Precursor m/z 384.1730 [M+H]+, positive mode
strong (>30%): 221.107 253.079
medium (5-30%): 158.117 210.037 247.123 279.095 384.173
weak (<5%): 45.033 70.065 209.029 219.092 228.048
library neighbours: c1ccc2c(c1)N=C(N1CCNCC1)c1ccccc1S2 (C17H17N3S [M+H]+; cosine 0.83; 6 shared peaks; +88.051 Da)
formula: C21H25N3O2S
fragments: 253.079 C15H13N2S+; 221.107 C15H13N2+; 210.037 C13H8NS+
rdbe: 11
smiles: OCCOCCN1CCN(C2=Nc3ccccc3Sc3ccccc32)CC1
name: quetiapine
instrument: Orbitrap ID-X
collision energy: merged NCE 20/30/60
